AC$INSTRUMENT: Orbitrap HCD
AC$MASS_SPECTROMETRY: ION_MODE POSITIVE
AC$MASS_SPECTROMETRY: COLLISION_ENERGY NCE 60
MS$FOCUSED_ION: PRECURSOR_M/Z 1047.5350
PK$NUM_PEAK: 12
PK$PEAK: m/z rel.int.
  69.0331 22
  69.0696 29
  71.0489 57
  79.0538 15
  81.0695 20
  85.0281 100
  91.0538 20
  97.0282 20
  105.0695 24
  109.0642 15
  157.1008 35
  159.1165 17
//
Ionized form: [M+H-H2O]+
Computed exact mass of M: 1064.5403
Assign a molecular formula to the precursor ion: C51H83O22+
Fragment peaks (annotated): 97.0282 C5H5O2+, 85.0281 C4H5O2+, 71.0489 C4H7O+, 69.0696 C5H9+, 69.0331 C4H5O+
Determine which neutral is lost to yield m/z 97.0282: C46H78O20
Which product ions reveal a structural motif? 69.0696 = prenyl cation
Empirical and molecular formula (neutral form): C51H84O23
Into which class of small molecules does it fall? Steroids and steroid derivatives
Functional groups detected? alcohol, glycoside, steroid-type tetracycle
Proposed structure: CC(CCC1(O)OC2CC3C4CC=C5CC(OC6OC(CO)C(O)C(OC7OC(CO)C(O)C(O)C7O)C6OC6OC(C)C(O)C(O)C6O)CCC5(C)C4CCC3(C)C2C1C)COC1OC(CO)C(O)C(O)C1O
Any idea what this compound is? Protogracillin
